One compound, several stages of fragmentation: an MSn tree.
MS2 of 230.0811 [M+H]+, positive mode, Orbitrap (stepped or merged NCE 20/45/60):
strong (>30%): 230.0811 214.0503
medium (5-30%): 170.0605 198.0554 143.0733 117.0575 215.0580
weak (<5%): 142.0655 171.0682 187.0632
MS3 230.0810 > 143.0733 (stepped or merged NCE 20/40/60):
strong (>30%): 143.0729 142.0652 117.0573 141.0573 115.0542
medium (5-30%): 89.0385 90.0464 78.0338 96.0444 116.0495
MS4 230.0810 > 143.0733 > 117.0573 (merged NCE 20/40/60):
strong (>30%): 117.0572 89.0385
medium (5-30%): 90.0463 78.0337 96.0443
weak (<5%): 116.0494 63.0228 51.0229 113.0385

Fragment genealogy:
C13H12NO3+ -(C3H3O3)-> C10H9N+ -(C2H2)-> C8H7N+
Identify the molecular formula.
C13H11NO3
Output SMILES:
O=C(O)c1ccc(OC)c(-c2ccccn2)c1
Proposed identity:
4-methoxy-3-(pyridin-2-yl)benzoic acid
